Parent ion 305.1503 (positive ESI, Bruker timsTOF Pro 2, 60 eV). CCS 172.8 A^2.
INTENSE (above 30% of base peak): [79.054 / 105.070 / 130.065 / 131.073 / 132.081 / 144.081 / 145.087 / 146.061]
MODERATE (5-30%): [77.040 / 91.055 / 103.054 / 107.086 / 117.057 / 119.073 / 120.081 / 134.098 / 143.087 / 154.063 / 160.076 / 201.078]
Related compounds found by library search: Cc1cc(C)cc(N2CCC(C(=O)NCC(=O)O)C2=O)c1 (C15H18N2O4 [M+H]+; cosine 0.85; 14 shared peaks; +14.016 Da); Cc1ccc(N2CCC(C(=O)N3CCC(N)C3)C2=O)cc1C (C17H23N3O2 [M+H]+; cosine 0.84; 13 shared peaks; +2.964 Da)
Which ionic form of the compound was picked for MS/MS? [M+H]+
Mass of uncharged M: 304.1423
Formula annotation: C16H20N2O4
Major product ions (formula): 144.081 C10H10N+; 131.073 C9H9N+; 105.070 C8H9+
Diagnostic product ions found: 77.040 = phenyl
Output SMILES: Cc1ccc(N2CCC(C(=O)N(C)CC(=O)O)C2=O)cc1C
